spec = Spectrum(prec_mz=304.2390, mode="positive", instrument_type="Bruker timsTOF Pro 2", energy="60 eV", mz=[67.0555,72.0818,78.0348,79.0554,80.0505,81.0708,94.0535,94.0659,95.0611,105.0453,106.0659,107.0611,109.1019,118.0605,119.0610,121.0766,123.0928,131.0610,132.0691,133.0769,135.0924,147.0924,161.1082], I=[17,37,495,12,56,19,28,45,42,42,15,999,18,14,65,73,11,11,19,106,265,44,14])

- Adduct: [M+H]+
- Formula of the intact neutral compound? C18H29N3O
- What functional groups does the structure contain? alcohol; tertiary amine; aniline nitrogen; pyridine
- Proposed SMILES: OC(CN1CCCN(c2ccccn2)CC1)C1CCCCC1
